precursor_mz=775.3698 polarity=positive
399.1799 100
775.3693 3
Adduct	[2M+Na]+
Formula	C22H24N4O2
Fragments	399.1799 C22H24N4NaO2+
Instrument	Bruker timsTOF Pro 2
Collision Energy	20 eV
Ccs	264.1
